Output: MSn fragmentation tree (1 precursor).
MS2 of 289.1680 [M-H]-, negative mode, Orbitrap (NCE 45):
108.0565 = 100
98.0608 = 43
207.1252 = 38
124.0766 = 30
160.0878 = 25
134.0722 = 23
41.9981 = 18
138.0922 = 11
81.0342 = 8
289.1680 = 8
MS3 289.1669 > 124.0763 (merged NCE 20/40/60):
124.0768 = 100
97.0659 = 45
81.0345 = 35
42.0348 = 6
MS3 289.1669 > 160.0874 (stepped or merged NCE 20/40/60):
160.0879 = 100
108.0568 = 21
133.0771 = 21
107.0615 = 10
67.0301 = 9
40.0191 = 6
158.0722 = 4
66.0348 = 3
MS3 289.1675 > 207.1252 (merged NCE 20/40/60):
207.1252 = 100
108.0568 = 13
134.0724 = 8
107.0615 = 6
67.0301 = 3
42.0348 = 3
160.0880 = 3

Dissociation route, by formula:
C15H21N4O2- -(C8H11N3O)-> C7H10NO-
C15H21N4O2- -(C6H11NO2)-> C9H10N3-
C15H21N4O2- -(C5H6O)-> C10H15N4O-
{"formula": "C15H22N4O2", "smiles": "Cc1nccc(NC2COCCC2NC(=O)C2CC2C)n1", "name": "2-methyl-N-[(3S,4S)-3-[(2-methylpyrimidin-4-yl)amino]oxan-4-yl]cyclopropane-1-carboxamide"}
